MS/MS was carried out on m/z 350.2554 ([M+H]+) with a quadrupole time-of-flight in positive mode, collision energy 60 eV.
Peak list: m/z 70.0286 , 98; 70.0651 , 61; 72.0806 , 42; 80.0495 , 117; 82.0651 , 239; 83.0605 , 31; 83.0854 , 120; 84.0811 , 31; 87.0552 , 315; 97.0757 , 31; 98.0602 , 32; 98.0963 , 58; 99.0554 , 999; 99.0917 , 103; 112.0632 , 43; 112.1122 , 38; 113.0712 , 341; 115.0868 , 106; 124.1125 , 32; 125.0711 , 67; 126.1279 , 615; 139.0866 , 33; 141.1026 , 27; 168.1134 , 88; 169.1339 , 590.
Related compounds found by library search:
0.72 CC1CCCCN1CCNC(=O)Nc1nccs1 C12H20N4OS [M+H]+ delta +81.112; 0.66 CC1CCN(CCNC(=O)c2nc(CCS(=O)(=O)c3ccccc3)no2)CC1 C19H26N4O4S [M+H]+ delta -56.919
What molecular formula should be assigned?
C18H31N5O2
For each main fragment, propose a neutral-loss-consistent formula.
169.1339 C9H17N2O+, 126.1279 C8H16N+, 99.0554 C4H7N2O+
Substructures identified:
tertiary amine, urea, piperidine, piperazine
Deduced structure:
Cc1cc(CN2CCN(C(=O)NCCN3CCCC(C)C3)CC2)no1
